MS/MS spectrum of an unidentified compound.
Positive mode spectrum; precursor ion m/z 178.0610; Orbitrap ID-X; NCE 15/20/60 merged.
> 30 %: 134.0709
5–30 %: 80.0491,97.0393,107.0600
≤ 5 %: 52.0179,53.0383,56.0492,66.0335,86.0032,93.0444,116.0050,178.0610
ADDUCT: [M+H]+
FORMULA: C8H7N3O2
NAME: 2-methylimidazo[1,2-a]pyrazine-8-carboxylic acid
SMILES: c1(C(=O)O)nccn2cc(C)nc12
